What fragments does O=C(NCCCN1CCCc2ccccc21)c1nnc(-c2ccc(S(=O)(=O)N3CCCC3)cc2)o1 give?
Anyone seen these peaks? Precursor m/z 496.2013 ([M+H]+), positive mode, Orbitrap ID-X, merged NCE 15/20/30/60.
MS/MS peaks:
**ABUNDANT, >30%** 133.0885 [C9H11N+]; 217.1335 [C13H17N2O+]; 278.0596 [C12H12N3O3S+]; 496.1998 [C25H30N5O4S+]
**LESS ABUNDANT, 5-30%** 70.0650 [C4H8N+]; 134.0962 [C9H12N+]; 146.0963 [C10H12N+]; 280.0753 [C12H14N3O3S+]; 335.0807 [C14H15N4O4S+]; 363.1113 [C16H19N4O4S+]
**LOW ABUNDANCE, <5%** 132.0807 [C9H10N+]; 189.1022 [C11H13N2O+]
